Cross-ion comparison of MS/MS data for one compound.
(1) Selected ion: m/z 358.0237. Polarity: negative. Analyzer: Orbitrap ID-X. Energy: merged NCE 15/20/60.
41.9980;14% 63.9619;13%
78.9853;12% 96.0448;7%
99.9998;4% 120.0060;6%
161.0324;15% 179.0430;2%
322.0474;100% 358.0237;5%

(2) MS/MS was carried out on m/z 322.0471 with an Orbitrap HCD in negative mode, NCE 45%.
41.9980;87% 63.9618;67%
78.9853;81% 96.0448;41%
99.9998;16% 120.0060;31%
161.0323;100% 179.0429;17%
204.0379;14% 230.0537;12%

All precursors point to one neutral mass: 323.0543 from 358.0237 as [M+Cl]-; 323.0544 from 322.0471 as [M-H]-.
1. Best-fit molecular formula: C11H12F3N3O3S
2. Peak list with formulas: from the [M-H]- precursor, 230.0537 C9H7F3N3O-, 96.0448 C5H6NO-, 78.9853 CH3O2S-, 63.9618 O2S-, 41.9980 CNO-
3. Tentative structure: Cc1nc(C(=O)NC2CCS(=O)(=O)C2)cc(C(F)(F)F)n1
